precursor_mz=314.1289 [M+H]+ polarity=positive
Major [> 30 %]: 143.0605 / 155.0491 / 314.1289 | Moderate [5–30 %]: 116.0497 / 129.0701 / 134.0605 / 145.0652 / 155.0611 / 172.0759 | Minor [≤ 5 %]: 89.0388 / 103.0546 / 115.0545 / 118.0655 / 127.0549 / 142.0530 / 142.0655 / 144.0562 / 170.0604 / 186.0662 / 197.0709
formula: C20H15N3O
fragments: 172.0759 C11H10NO+, 155.0491 C11H7O+, 143.0605 C9H7N2+, 129.0701 C10H9+, 116.0497 C8H6N+
smiles: O=C(NN=Cc1c[nH]c2ccccc12)c1cccc2ccccc12
instrument: Orbitrap ID-X
collision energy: NCE 20/30/60 merged
